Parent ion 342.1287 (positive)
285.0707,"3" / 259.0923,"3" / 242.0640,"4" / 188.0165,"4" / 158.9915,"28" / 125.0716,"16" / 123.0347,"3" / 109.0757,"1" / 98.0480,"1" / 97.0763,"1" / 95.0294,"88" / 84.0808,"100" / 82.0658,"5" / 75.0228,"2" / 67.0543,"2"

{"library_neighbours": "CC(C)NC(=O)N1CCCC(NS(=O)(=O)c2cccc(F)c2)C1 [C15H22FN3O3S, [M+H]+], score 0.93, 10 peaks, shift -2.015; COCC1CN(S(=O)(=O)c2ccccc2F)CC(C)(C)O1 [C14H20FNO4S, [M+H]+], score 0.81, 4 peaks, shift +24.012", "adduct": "[M+H]+", "neutral_mass": "341.1209", "formula": "C15H20FN3O3S", "precursor_ion": "C15H21FN3O3S+", "fragments": "158.9915 C6H4FO2S+; 95.0294 C6H4F+; 84.0808 C5H10N+; 82.0658 C5H8N+", "groups": "sulfonamide, urea, benzene ring, piperidine, aryl fluoride", "smiles": "C=CCNC(=O)N1CCCC(NS(=O)(=O)c2cccc(F)c2)C1", "instrument": "Bruker timsTOF Pro 2", "collision_energy": "40 eV", "ccs": "174.2"}
